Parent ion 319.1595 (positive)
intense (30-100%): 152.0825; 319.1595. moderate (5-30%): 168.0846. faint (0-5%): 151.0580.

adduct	[M+H]+
neutral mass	318.1514
formula	C16H22N4OS
fragments	168.0846 C9H14NS+, 152.0825 C7H10N3O+, 151.0580 C9H11S+
groups	urea; thiophene; pyrazole
smiles	CCc1nn(C)cc1NC(=O)N1CCc2sccc2C1CC
instrument	Bruker timsTOF Pro 2
collision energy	20 eV
ccs	183.8
